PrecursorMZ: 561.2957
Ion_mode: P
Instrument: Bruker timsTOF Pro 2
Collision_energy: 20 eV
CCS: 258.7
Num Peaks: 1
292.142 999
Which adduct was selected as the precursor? [2M+Na]+
Based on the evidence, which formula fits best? C16H19N3O
For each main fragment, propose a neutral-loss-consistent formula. 292.142 C16H19N3NaO+
